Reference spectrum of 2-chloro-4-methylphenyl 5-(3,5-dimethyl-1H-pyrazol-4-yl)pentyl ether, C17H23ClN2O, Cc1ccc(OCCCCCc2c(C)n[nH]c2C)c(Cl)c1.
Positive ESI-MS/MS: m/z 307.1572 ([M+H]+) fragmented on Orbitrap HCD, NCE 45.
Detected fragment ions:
#Product m/z | int | Ion
68.049 | 2 | 
69.057 | 3 | 
69.069 | 2 | C5H9+
97.076 | 5 | C5H9N2+
109.076 | 100 | C6H9N2+
110.083 | 6 | C6H10N2+
123.091 | 18 | C7H11N2+
151.122 | 2 | C9H15N2+
165.138 | 8 | C10H17N2+
